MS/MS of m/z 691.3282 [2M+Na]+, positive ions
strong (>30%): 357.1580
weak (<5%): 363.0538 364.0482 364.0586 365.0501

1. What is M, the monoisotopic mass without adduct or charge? 334.1693
2. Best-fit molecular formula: C18H23FN2O3
3. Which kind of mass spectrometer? Bruker timsTOF Pro 2
4. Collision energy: 20/40 eV combined
5. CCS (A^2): 252.5
